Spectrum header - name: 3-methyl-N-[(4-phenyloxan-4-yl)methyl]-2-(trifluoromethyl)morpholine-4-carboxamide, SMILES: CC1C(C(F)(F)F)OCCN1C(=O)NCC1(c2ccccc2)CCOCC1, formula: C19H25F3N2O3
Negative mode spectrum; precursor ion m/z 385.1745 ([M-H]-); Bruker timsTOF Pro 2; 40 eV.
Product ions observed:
68.9962  6.5 [CF3-], 80.0513  24.4, 96.0456  3.0 [C5H6NO-], 98.0615  100.0 [C5H8NO-], 108.0460  4.1 [C6H6NO-].
Ion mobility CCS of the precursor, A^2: 187.2
